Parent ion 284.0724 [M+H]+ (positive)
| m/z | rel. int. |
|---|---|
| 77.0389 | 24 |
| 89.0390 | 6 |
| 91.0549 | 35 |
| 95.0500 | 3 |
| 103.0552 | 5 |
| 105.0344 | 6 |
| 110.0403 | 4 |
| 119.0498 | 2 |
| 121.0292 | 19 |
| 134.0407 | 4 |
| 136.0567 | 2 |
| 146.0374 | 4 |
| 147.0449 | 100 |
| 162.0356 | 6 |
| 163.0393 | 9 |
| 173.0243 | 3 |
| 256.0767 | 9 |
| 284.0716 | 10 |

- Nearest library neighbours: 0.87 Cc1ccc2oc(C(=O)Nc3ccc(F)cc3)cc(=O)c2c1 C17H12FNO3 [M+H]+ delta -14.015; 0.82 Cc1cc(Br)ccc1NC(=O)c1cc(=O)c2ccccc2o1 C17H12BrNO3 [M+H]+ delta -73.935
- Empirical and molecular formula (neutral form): C16H10FNO3
- Which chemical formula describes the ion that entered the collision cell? C16H11FNO3+
- Fragment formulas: 256.0767 C15H11FNO2+, 110.0403 C6H5FN+, 77.0389 C6H5+
- Neutral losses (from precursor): CO (carbon monoxide) to 256.0767
- Peaks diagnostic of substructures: 77.0389 = phenyl
- Deduced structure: O=C(Nc1ccccc1F)c1cc(=O)c2ccccc2o1
- MS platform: Bruker timsTOF Pro 2
- Which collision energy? 40 eV
- Collision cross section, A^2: 162.4
